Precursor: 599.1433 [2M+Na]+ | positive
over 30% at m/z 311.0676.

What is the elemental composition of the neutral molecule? C11H16N2O5S
Which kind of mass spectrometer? Bruker timsTOF Pro 2
CE: 20 eV
Collision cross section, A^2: 221.8
